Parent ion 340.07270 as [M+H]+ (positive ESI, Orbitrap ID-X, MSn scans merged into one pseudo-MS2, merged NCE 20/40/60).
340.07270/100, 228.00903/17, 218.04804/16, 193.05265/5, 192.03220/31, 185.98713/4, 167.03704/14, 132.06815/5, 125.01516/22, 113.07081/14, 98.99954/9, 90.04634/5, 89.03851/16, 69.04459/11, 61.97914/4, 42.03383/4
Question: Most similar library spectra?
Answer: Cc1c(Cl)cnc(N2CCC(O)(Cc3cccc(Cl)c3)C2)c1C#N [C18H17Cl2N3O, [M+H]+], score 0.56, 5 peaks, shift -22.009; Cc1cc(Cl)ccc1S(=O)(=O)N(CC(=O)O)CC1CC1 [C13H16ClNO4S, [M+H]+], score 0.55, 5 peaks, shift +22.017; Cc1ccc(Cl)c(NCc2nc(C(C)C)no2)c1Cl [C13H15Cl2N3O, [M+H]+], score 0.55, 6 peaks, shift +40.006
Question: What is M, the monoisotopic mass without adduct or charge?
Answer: 339.0654
Question: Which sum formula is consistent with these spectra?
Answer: C14H15Cl2N5O
Question: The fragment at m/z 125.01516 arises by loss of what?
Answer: C7H10ClN5O
Question: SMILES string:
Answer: Cc1ccc(Nc2nc(Cl)nc(N3CCOCC3)n2)cc1Cl
Question: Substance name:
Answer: 4-chloro-N-(3-chloro-4-methylphenyl)-6-(4-morpholinyl)-1,3,5-triazin-2-amine
